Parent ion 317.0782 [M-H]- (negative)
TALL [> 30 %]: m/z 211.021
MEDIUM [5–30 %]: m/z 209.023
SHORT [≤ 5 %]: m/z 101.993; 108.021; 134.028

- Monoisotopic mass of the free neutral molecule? 318.0850
- Which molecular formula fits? C13H16F2N2O3S
- Output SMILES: O=C(NCCc1cc(F)ccc1F)N1CCS(=O)(=O)CC1
- Which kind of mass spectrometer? Bruker timsTOF Pro 2
- Which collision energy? 20 eV
- CCS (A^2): 176.6
